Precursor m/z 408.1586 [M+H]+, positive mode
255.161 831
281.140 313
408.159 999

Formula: C22H22ClN5O
For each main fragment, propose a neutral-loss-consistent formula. 281.140 C16H17N4O+; 255.161 C15H19N4+
Proposed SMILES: Cc1ccccc1-c1ccc(N2CCN(C(=O)Nc3ccccc3Cl)CC2)nn1
Instrument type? Orbitrap ID-X
Collision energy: NCE 20%
